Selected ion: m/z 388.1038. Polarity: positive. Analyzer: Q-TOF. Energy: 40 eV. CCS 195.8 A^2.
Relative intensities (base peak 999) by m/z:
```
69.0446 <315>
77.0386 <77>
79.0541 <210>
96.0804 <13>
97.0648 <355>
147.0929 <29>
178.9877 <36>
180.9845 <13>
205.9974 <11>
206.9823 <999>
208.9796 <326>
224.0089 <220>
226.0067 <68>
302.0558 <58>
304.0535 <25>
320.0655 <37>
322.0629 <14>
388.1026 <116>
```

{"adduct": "[M+H]+", "diagnostic_ions": "77.0386 = phenyl", "formula": "C17H17ClF3N3O2", "rdbe": "9", "smiles": "O=C(NC1CC(Cn2ccnc2)CC1O)c1cc(Cl)cc(C(F)(F)F)c1"}
